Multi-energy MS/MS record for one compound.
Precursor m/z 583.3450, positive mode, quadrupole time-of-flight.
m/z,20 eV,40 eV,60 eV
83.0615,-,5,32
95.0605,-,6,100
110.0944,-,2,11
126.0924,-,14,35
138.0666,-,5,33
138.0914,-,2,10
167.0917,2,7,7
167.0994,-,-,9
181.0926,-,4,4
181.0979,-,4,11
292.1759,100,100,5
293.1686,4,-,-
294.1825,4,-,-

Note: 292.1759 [C14H22N5O2+] is the top peak at low CE, replaced by 95.0605 [C5H7N2+] once the energy is high.
1. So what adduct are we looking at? [2M+H]+
2. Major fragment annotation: 292.1759 C14H22N5O2+, 110.0944 C7H12N+, 95.0605 C5H7N2+
3. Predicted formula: C14H21N5O2
4. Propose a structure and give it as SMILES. c1nn(C)cc1CNC(=O)NCc1c(CC)noc1CC
